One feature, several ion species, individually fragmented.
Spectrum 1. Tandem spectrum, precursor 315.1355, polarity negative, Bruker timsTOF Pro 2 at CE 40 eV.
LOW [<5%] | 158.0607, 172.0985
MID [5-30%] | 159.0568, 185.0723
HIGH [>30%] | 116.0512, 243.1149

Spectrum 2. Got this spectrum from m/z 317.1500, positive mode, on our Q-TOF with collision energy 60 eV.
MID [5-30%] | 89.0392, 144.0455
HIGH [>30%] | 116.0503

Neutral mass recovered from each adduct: 316.1428 from 315.1355 as [M-H]-; 316.1427 from 317.1500 as [M+H]+.
What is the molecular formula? C17H20N2O4. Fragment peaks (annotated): from the [M-H]- precursor, 243.1149 C14H15N2O2-, 185.0723 C11H9N2O-, 172.0985 C8H14NO3-, 159.0568 C9H7N2O-, 116.0512 C8H6N-. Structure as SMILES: O=C(O)CCN(C(=O)c1ccc2[nH]ccc2c1)C1CCOCC1.
